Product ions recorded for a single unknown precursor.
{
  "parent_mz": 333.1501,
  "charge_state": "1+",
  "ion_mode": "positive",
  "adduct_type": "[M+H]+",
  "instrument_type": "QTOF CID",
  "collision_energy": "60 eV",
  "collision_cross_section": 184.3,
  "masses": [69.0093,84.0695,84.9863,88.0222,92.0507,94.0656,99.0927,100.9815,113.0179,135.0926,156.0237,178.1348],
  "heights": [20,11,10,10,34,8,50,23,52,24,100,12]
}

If [M+H]+ is correct, the neutral compound is 333.1501 - 1.0073 = 332.1428 Da.
Formula: C15H20N6OS, +2.7 ppm, RDBE 9 (one of 55 candidates at 10 ppm).
Fragment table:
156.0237 C5H6N3OS+, loss of C10H15N3
135.0926 C8H11N2+, loss of C7H10N4OS
113.0179 C4H5N2S+, loss of C11H16N4O
99.0927 C5H11N2+, loss of C10H10N4OS
92.0507 C6H6N+, loss of C9H15N5OS
Bond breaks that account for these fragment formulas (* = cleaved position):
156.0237 *C(=O)Nc1nnc(CC)s1
113.0179 *c1nnc(CC)s1
99.0927 *CN1CCN(*)CC1
92.0507 *Cc1ccccn1
Structure: CCc1nnc(NC(=O)N2CCN(Cc3ccccn3)CC2)s1 (C15H20N6OS).
